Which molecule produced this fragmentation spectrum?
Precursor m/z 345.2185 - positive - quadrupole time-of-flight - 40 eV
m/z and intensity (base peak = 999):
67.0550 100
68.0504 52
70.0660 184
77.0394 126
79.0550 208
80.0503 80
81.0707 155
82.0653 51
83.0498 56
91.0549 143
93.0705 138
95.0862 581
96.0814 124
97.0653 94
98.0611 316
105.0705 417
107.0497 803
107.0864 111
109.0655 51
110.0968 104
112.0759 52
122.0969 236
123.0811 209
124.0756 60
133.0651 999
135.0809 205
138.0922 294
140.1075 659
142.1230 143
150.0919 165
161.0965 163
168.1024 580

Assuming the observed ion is [M+H]+, M is 345.2185 - 1.0073 = 344.2112 Da.
At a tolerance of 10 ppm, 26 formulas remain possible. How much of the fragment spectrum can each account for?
C13H28N8OS +1.6 ppm, 100%
C20H28N2O3 +3.6 ppm, 100%
C14H29N6O2P +6.6 ppm, 100%
C13H25FN8O2 +8.1 ppm, 100%
Coverage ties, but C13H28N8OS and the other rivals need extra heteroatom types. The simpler C20H28N2O3 is right (+3.6 ppm; RDBE 8).
Fragments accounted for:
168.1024 C9H14NO2+, loss of C11H15NO
140.1075 C8H14NO+, loss of C12H15NO2
138.0922 C8H12NO+, loss of C12H17NO2
133.0651 C9H9O+, loss of C11H20N2O2
122.0969 C8H12N+, loss of C12H17NO3
107.0497 C7H7O+, loss of C13H22N2O2
105.0705 C8H9+, loss of C12H20N2O3
98.0611 C5H8NO+, loss of C15H21NO2
95.0862 C7H11+, loss of C13H18N2O3
Product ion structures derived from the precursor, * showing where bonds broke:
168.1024 *C(=O)N1CCC(C2CCOC2)C1
140.1075 *N1CCC(C2CCOC2)C1
138.0922 *N1CCC(C2CCOC2)C1
107.0497 *COc1ccc(*)cc1
Final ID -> CCOc1ccc(C2CC2NC(=O)N2CCC(C3CCOC3)C2)cc1 | C20H28N2O3
